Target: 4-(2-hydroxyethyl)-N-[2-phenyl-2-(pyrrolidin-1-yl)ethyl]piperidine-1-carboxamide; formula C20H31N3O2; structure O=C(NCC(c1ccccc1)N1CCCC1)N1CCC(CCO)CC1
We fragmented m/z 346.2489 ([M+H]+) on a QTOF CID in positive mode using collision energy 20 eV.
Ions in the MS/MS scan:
130.123: 2 = C7H16NO+; 156.102: 24 = C8H14NO2+; 217.134: 40 = C13H17N2O+; 275.176: 100 = C16H23N2O2+; 346.250: 55 = C20H32N3O2+
